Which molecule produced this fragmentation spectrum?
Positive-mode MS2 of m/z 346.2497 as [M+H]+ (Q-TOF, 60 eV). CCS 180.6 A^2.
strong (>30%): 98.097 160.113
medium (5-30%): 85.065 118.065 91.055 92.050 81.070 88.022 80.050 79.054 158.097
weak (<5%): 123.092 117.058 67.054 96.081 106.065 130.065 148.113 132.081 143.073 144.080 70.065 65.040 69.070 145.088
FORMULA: C20H31N3O2
GROUPS: amide; tertiary amine; pyridine
SMILES: CN(Cc1ccccn1)C1CCCN(C(=O)CC2CCCCO2)CC1
NAME: 1-(4-{methyl[(pyridin-2-yl)methyl]amino}azepan-1-yl)-2-(oxan-2-yl)ethan-1-one
